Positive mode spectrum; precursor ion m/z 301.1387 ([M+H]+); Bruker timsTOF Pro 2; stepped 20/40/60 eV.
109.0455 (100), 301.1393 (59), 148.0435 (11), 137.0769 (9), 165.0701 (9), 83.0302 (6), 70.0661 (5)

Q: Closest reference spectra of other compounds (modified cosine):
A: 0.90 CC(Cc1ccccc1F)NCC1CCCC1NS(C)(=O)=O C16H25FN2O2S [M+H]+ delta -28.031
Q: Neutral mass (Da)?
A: 300.1308
Q: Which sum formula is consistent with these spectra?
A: C14H21FN2O2S
Q: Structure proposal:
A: CC(Cc1ccccc1F)NC1CC(NS(C)(=O)=O)C1
